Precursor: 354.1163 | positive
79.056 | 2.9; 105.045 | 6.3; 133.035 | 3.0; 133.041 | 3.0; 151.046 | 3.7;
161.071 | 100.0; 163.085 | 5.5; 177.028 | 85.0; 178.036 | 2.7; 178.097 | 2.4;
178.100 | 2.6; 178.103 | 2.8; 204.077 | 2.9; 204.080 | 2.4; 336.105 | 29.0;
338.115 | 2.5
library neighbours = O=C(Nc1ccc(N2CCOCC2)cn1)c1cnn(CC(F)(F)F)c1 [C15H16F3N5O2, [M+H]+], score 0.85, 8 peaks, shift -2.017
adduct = [M+H]+
candidate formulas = C15H14F3N5O2 (-2.7 ppm), C7H16ClF4N9O (-3.5 ppm), C14H20N5O2PS (+4.2 ppm), C14H22Cl2FN3O2 (+4.9 ppm), C12H17F6NO4 (+8.1 ppm); 84 CHNOPSFCl formulas within 10 ppm
formula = C15H14F3N5O2
neutral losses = H2O (water) to 336.105
smiles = O=C(Nc1ccc(N2CCCC2=O)cn1)c1cnn(CC(F)(F)F)c1
instrument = Bruker timsTOF Pro 2
collision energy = 40 eV
ccs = 183.1
